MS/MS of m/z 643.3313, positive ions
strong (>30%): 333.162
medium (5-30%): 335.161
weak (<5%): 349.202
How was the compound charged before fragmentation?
[2M+Na]+
Formula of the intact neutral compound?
C16H26N2O2S
MS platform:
Bruker timsTOF Pro 2
Energy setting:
20/40/60 eV combined
Collision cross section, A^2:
246.5
